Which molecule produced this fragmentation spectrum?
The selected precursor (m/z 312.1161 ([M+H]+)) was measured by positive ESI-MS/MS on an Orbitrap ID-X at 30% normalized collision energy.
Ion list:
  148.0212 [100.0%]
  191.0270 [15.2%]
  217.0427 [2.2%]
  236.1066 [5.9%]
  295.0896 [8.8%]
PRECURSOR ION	C17H18N3OS+
FORMULA	C17H17N3OS
RDBE	11
GROUPS	methoxy; benzene ring
SMILES	COc1cccc(C2=NN(C(N)=S)C(c3ccccc3)C2)c1
